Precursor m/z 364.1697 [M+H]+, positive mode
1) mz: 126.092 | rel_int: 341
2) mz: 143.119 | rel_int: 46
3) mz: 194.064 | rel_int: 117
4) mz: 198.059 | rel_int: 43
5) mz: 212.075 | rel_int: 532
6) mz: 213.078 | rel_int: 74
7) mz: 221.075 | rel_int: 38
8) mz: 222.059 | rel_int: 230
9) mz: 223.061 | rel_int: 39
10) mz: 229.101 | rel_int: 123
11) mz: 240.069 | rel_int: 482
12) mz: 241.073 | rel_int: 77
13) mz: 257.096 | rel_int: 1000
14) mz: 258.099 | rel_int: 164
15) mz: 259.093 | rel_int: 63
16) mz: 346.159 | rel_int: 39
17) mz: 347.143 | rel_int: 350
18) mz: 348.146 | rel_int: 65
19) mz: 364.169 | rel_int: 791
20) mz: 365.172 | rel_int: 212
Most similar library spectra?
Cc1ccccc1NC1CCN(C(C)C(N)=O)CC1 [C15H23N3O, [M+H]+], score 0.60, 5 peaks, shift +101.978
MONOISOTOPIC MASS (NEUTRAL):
363.1617
Write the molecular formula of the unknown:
C18H25N3O3S
What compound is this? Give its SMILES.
Cc1ccc(NC(=O)CSCC(=O)NC2CCCC(C(N)=O)C2)cc1
Instrument:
Bruker timsTOF Pro 2
Collision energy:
20 eV
Collision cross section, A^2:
195.0
